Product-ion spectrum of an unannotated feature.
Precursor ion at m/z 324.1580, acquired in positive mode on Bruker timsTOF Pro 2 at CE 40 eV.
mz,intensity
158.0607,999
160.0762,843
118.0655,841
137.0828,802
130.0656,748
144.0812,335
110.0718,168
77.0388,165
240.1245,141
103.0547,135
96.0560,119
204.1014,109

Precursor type [M+H]+; M(neutral) = 324.1580 - 1.0073 = 323.1507 Da.
Considering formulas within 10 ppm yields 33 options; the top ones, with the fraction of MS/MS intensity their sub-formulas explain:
C13H18FN7O2 +0.4 ppm, 97%
C14H22N5O2P -1.2 ppm, 97%
C15H22ClN5O -1.7 ppm, 97%
C16H17N7O +3.9 ppm, 100%
C13H21N7OS -6.5 ppm, 97%
Top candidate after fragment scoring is C16H17N7O at +3.9 ppm with RDBE 12.
Observed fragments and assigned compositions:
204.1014 C8H10N7+, loss of C8H8O
137.0828 C6H9N4+, loss of C10H9N3O
110.0718 C5H8N3+, loss of C11H10N4O
96.0560 C4H6N3+, loss of C12H12N4O
77.0388 C6H5+, loss of C10H13N7O; phenyl
Explained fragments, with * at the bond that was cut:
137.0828 *N1CCn2c(C)nnc2C1
77.0388 *c1ccccc1
Record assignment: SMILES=Cc1c(C(=O)N2CCn3c(C)nnc3C2)nnn1-c1ccccc1; formula=C16H17N7O
